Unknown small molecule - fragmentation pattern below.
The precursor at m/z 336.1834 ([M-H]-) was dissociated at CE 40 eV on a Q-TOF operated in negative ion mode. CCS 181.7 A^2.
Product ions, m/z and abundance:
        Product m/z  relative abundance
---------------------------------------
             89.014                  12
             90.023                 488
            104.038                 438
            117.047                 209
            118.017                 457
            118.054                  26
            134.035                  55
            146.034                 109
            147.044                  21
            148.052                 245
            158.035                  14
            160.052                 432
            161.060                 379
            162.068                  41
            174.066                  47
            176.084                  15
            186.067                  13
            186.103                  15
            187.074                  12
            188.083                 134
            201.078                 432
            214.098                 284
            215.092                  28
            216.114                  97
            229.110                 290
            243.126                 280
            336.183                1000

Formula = C19H23N5O
Smiles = c1cccc(CN(C)C2CCCN(C(=O)c3cc(C#N)c[nH]3)CC2)n1
